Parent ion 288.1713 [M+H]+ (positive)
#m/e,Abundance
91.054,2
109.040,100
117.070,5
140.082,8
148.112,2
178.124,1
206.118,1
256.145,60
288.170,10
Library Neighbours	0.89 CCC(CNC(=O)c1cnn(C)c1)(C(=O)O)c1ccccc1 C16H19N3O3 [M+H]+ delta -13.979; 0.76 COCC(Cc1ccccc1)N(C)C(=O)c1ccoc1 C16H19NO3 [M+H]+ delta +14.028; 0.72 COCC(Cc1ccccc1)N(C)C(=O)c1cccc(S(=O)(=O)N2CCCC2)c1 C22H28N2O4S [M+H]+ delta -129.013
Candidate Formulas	C9H21N9S (-0.1 ppm), C7H23FN7O2P (+1.9 ppm), C16H21N3O2 (+2.3 ppm), C13H25N3O2S (-9.5 ppm); 14 CHNOPSFCl formulas within 10 ppm
Formula	C16H21N3O2
Smiles	C(COC)(Cc1ccccc1)N(C)C(=O)c1cnn(C)c1
Instrument	Bruker timsTOF Pro 2
Collision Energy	20 eV
Ccs	163.9
